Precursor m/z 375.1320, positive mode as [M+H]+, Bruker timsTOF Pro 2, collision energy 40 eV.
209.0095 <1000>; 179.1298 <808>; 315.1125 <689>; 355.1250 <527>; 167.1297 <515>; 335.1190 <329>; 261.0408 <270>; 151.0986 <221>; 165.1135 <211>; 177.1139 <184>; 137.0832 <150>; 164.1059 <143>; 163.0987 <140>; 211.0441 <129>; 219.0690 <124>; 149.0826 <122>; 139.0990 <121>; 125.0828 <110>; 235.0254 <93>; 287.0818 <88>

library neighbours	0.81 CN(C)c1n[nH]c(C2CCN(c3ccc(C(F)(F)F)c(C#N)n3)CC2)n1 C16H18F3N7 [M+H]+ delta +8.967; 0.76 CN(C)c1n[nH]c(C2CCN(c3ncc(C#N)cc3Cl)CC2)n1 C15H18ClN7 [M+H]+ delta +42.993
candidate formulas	C10H24ClFN8S2 (+2.5 ppm), C15H18ClF3N6 (+3.7 ppm), C12H16F2N8O4 (-4.1 ppm), C10H21F3N8S2 (-9.5 ppm); 118 CHNOPSFCl formulas within 10 ppm
formula	C15H18ClF3N6
fragments	315.1125 C15H16ClN6+, 209.0095 C7H5ClF3N2+, 179.1298 C9H15N4+
smiles	CN(C)c1n[nH]c(C2CCN(c3ncc(C(F)(F)F)cc3Cl)CC2)n1
